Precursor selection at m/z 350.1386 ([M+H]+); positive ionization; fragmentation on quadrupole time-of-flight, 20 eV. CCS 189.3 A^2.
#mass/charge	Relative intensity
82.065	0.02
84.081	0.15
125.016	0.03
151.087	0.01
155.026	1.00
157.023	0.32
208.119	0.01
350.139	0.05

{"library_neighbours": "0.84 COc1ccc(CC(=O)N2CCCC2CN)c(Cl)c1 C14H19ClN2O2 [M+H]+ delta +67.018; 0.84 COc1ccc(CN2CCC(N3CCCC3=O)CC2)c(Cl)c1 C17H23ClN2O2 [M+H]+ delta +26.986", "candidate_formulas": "C13H21ClFN5O3 (-1.1 ppm), C16H20ClN5O2 (+2.2 ppm), C16H22F3NO2S (-2.9 ppm), C13H24ClN5O2S (-7.4 ppm); 71 CHNOPSFCl formulas within 10 ppm", "formula": "C16H20ClN5O2", "fragments": "155.026 C8H8ClO+, 84.081 C5H10N+", "diagnostic_ions": "125.016 = chlorobenzyl; 84.081 = tetrahydropyridinium (piperidine type)", "groups": "amide, methoxy, secondary amine, benzene ring, piperidine, aryl chloride", "smiles": "COc1cc(Cl)ccc1CNC(=O)c1cn(C2CCNCC2)nn1", "name": "N-[(4-chloro-2-methoxyphenyl)methyl]-1-(piperidin-4-yl)-1H-1,2,3-triazole-4-carboxamide"}
